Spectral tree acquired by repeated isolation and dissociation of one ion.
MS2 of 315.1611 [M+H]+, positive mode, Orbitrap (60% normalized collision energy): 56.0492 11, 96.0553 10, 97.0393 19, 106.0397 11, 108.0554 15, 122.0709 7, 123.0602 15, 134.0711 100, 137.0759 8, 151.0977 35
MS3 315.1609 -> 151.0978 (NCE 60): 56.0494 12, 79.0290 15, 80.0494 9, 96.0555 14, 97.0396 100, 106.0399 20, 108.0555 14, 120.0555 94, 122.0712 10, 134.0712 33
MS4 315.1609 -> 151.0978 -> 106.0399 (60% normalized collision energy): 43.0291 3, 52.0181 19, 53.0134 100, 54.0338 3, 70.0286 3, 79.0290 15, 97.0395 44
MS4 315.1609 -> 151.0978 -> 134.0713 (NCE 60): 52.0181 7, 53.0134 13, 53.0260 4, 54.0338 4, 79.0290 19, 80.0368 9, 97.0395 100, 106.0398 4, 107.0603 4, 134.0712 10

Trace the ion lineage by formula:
C17H20FN4O+ -(C10H9FO)-> C7H11N4+ -(C2H7N)-> C5H4N3+
C17H20FN4O+ -(C10H9FO)-> C7H11N4+ -(H3N)-> C7H8N3+
Chemical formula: C17H19FN4O
SMILES: Cc1ccc(CCC(=O)N2CC(Nc3ncccn3)C2)cc1F
